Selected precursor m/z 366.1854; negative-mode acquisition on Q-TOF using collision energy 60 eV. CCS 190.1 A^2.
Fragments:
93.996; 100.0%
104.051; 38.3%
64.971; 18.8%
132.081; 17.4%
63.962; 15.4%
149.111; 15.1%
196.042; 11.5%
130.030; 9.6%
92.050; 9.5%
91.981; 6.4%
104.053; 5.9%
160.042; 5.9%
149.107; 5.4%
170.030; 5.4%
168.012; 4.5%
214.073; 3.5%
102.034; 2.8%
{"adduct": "[M-H]-", "fragments": "132.081 C9H10N-; 93.996 CH4NO2S-; 92.050 C6H6N-; 64.971 HO2S-; 63.962 O2S-", "formula": "C18H29N3O3S", "groups": "sulfonamide, urea, benzene ring", "smiles": "CNS(=O)(=O)c1cccc(C(C)NC(=O)NC2CCC(C)(C)CC2)c1"}
